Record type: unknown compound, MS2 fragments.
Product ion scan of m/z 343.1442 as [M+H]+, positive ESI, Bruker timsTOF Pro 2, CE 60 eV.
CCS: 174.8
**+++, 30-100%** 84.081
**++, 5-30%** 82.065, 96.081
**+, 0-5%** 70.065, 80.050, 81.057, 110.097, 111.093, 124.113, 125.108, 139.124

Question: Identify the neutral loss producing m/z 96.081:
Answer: C8H13N3O4S
Question: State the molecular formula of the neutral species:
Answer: C14H22N4O4S
Question: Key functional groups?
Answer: tertiary amine; sulfonamide; piperazine; pyrrolidine; pyrimidine
Question: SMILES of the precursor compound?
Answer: CC1CN2CCCC2CN1S(=O)(=O)c1cn(C)c(=O)n(C)c1=O
Question: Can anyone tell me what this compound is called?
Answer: 1,3-dimethyl-5-({3-methyl-octahydropyrrolo[1,2-a]pyrazin-2-yl}sulfonyl)-1,2,3,4-tetrahydropyrimidine-2,4-dione
